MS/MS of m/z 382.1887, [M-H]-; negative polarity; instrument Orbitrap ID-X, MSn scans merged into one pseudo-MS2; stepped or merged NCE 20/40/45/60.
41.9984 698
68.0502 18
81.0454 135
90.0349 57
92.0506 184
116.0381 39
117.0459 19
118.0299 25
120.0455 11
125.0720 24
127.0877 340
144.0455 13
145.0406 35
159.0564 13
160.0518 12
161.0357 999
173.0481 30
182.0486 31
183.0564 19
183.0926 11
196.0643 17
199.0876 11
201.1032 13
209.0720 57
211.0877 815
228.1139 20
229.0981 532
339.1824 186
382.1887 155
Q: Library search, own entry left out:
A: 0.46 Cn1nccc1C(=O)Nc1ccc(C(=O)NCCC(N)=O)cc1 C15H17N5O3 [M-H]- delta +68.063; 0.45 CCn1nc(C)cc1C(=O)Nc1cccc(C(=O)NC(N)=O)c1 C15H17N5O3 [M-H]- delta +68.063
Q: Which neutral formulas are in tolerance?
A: C20H25N5O3 (+0.6 ppm), C16H30FNO8 (+1.1 ppm), C13H31ClN7O2P (-1.5 ppm), C15H28F3N5OS (-1.8 ppm); 26 CHNOPSFCl formulas within 5 ppm
Q: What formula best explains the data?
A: C20H25N5O3
Q: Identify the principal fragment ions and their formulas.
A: 339.1824 C19H23N4O2-; 229.0981 C13H13N2O2-; 211.0877 C13H11N2O-; 161.0357 C8H5N2O2-; 127.0877 C6H11N2O-; 92.0506 C6H6N-; 81.0454 C4H5N2-; 41.9984 CNO-
Q: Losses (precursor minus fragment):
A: CHNO (isocyanic acid) to 339.1824
Q: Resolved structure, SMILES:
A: CCn1nc(C)cc1C(=O)Nc1ccccc1C(=O)N1CCC(C(N)=O)CC1
